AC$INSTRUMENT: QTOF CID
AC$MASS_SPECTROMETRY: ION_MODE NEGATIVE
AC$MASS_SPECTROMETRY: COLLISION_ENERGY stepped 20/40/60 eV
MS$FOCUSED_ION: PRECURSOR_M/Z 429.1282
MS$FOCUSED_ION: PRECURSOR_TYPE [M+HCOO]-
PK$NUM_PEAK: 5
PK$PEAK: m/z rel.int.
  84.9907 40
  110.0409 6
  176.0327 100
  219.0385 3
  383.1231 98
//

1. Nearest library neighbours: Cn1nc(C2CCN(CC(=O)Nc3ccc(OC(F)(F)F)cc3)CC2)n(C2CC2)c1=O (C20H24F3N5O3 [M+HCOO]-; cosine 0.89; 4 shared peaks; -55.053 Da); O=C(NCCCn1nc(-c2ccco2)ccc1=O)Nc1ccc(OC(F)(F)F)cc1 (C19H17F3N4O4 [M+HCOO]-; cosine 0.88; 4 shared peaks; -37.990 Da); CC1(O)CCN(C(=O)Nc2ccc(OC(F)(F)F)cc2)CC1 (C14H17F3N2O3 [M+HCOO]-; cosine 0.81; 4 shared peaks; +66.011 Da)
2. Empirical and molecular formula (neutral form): C18H19F3N2O4
3. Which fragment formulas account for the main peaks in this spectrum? 383.1231 C18H18F3N2O4-; 176.0327 C7H5F3NO-; 84.9907 CF3O-
4. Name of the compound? 3-[2-(3,4-dimethoxyphenyl)ethyl]-1-[4-(trifluoromethoxy)phenyl]urea
5. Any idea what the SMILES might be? COc1ccc(CCNC(=O)Nc2ccc(OC(F)(F)F)cc2)cc1OC
